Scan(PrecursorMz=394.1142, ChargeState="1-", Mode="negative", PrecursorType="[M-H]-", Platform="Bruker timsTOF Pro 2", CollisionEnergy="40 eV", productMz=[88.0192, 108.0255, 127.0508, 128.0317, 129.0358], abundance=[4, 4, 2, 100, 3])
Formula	C19H20ClF2N3O2
Groups	amide, tertiary amine, benzene ring, aryl fluoride, aryl chloride
Smiles	c1cc(Cl)ccc1CCNC(=O)CN(C)CC(=O)Nc1cc(F)cc(F)c1
